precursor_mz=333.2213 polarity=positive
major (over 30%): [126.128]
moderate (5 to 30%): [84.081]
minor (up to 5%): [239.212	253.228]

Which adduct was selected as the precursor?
[M+H]+
Which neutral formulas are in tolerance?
C16H30ClFN4 (-0.8 ppm), C16H32N2O3S (+2.0 ppm), C17H25FN6 (+4.7 ppm), C18H33ClO3 (+6.6 ppm), C18H30F2O3 (-6.9 ppm); 15 CHNOPSFCl formulas within 10 ppm
What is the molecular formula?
C16H32N2O3S
For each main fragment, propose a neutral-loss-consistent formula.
126.128 C8H16N+; 84.081 C5H10N+
Are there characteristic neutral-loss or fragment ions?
84.081 = tetrahydropyridinium (piperidine type)
Q: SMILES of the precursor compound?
CCC(CC)(CNC(=O)C1CCCCN1C(C)C)S(C)(=O)=O
Which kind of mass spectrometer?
Bruker timsTOF Pro 2
Which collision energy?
40 eV
Collision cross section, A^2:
178.1
